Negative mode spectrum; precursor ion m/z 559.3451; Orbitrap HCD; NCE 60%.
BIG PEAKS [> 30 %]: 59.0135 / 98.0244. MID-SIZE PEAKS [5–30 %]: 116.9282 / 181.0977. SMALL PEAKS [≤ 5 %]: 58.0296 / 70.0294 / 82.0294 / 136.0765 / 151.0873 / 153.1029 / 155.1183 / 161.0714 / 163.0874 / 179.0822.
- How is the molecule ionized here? [M-H]-
- Which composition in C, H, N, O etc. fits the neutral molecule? C25H48N6O8
- Proposed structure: CC(=O)N(O)CCCCCNC(=O)CCC(=O)N(O)CCCCCNC(=O)CCC(=O)N(O)CCCCCN
- What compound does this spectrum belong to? deferoxamine
- Which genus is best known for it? Streptomyces
